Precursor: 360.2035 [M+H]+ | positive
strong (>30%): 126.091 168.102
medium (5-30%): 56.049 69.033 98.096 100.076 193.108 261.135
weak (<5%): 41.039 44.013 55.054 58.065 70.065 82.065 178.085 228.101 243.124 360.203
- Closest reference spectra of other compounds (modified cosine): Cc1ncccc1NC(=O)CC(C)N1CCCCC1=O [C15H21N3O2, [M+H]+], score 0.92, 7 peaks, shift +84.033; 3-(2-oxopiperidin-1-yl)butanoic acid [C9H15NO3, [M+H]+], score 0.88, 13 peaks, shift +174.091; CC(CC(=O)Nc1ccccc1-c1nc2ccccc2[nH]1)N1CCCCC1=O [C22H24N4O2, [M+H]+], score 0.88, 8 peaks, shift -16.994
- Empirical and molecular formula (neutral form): C18H25N5O3
- Best-matching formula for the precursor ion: C18H26N5O3+
- Assigned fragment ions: 193.108 C9H13N4O+; 168.102 C9H14NO2+; 126.091 C7H12NO+; 100.076 C5H10NO+; 69.033 C4H5O+
- Rings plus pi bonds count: 9
- Structural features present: amide; lactam; pyridine; pyrazole
- Give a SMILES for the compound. Cc1cc2c(c(NC(=O)CC(C)N3CCCCC3=O)nn2C)c(=O)n1C
- MS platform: Orbitrap ID-X, MSn scans merged into one pseudo-MS2
- Collision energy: NCE 15/20/30/40/60 merged
